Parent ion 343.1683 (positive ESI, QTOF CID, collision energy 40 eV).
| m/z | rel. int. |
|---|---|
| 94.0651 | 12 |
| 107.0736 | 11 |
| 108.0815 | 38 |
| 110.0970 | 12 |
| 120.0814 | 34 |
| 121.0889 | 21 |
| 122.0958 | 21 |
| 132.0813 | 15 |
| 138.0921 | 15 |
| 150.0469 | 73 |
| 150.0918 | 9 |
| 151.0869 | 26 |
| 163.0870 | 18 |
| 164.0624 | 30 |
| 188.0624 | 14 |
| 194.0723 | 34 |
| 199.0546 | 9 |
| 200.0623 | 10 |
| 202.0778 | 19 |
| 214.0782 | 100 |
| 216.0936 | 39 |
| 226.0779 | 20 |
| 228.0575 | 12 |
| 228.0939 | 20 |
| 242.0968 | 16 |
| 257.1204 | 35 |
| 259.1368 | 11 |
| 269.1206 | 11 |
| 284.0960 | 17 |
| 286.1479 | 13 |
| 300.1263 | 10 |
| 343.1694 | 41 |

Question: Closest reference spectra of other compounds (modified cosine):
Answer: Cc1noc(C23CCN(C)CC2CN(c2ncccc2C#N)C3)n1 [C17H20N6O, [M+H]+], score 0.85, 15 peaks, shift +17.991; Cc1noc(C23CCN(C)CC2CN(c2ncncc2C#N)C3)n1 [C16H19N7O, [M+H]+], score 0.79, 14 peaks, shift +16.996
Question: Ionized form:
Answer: [M+H]+
Question: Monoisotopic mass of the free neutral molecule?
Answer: 342.1604
Question: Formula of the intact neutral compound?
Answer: C17H19FN6O
Question: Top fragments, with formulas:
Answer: 216.0936 C12H11FN3+; 214.0782 C12H9FN3+; 150.0469 C7H5FN3+
Question: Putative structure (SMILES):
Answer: Cc1noc(C23CCN(C)CC2CN(c2ncc(C#N)cc2F)C3)n1
